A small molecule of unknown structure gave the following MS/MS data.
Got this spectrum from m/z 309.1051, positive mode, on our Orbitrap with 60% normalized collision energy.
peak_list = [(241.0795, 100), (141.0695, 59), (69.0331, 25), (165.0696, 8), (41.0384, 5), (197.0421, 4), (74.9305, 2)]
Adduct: [M+H]+
Formula: C18H16N2OS
Smiles: O=C(Nc1ncc(Cc2cccc3ccccc23)s1)C1CC1
